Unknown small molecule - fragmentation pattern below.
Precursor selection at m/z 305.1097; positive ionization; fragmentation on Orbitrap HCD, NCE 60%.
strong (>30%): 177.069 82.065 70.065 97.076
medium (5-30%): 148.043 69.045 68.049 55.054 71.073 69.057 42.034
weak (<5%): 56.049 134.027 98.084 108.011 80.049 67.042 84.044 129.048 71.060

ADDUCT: [M+H]+
FORMULA: C11H20N4O2S2
SMILES: C1CC(NS(C)(=O)=O)CN1Cc1nc(C(C)C)ns1
